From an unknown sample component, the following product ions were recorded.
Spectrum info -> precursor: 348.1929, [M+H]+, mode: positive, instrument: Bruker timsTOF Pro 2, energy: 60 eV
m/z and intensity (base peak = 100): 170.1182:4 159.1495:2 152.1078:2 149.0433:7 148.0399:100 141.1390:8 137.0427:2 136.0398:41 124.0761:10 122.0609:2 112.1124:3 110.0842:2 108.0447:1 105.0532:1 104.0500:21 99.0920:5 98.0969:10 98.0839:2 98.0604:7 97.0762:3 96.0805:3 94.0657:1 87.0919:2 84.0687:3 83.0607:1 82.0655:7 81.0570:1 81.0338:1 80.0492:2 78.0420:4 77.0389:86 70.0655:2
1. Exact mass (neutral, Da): 347.1845
2. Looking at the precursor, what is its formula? C18H26N3O4+
3. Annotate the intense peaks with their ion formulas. 148.0399 C8H6NO2+; 141.1390 C8H17N2+; 136.0398 C7H6NO2+; 124.0761 C7H10NO+; 104.0500 C7H6N+; 98.0969 C6H12N+; 98.0604 C5H8NO+; 77.0389 C6H5+
4. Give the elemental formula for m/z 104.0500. C7H6N+
5. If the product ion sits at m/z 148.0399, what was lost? C10H20N2O2
6. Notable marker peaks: 77.0389 = phenyl
7. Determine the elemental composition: C18H25N3O4
8. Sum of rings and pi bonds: 8
9. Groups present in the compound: amide; alcohol; tertiary amine; benzene ring; piperazine
10. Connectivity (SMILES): CCC(O)CN1CCN(C(=O)CCn2c(=O)oc3ccccc32)CC1
